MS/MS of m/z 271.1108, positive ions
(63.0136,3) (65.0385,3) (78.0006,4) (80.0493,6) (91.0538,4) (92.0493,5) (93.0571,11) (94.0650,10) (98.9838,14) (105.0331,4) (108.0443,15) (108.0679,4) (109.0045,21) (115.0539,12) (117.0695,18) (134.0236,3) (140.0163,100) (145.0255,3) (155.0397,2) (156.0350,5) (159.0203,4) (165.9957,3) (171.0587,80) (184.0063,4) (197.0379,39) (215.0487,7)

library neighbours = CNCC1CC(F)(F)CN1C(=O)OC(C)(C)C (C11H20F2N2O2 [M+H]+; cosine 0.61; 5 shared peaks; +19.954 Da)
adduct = [M+H]+
neutral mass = 270.1038
candidate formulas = C10H20F2N2S2 (-0.3 ppm), C12H18N2O3S (-1.1 ppm), C15H14F4 (+1.3 ppm), C13H11FN6 (+2.2 ppm), C14H19ClO3 (+4.6 ppm); 13 CHNOPSFCl formulas within 5 ppm
formula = C12H18N2O3S
precursor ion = C12H19N2O3S+
groups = carbamate; benzene ring
smiles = CC(C)(C)OC(=O)Nc1ccc(S(C)(=N)=O)cc1
instrument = Orbitrap ID-X
collision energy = 60% (normalized)
